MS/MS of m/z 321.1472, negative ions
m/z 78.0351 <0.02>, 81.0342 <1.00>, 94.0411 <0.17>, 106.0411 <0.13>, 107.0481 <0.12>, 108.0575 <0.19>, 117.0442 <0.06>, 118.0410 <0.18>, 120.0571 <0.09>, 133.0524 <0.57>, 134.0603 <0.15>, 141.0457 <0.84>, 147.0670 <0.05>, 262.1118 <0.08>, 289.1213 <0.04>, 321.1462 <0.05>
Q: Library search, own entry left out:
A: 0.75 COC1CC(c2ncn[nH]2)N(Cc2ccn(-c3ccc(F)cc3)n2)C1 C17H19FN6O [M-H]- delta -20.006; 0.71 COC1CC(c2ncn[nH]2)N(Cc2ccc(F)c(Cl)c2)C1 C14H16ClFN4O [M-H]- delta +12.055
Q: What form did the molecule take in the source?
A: [M-H]-
Q: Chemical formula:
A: C17H18N6O
Q: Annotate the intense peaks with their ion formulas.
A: 141.0457 C9H5N2-, 133.0524 C6H5N4-, 81.0342 C5H5O-
Q: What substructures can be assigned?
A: methoxy; tertiary amine; nitrile; pyridine; pyrrolidine
Q: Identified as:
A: 2-{[(2S,4R)-4-methoxy-2-(1H-1,2,4-triazol-5-yl)pyrrolidin-1-yl]methyl}indolizine-1-carbonitrile
Q: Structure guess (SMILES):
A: COC1CC(c2ncn[nH]2)N(Cc2cn3ccccc3c2C#N)C1
Q: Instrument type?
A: Bruker timsTOF Pro 2
Q: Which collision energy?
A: 40 eV
Q: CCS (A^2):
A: 178.5
